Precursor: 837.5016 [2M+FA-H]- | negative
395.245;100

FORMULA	C23H32N4O2
INSTRUMENT	Bruker timsTOF Pro 2
COLLISION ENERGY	60 eV
CCS	285.0
